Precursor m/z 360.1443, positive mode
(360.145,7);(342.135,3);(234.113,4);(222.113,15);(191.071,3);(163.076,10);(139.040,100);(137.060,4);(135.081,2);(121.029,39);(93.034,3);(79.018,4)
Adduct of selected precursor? [M+H]+. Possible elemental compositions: C19H21NO6 (+0.4 ppm), C16H22FNO7 (-2.8 ppm), C20H22FNO2S (+4.2 ppm), C14H22ClF4N3O (-4.8 ppm), C14H25Cl2F2N3O (+7.7 ppm); 69 CHNOPSFCl formulas within 10 ppm. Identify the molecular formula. C19H21NO6. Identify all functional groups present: carboxylic acid; amide; methoxy; benzene ring; furan. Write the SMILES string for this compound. COc1ccc2c(c1)OCC(C(=O)N(C)Cc1cc(C(=O)O)c(C)o1)C2. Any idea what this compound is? 5-{[1-(7-methoxy-3,4-dihydro-2H-1-benzopyran-3-yl)-N-methylformamido]methyl}-2-methylfuran-3-carboxylic acid. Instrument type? Bruker timsTOF Pro 2. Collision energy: stepped 20/40/60 eV. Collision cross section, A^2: 187.3.
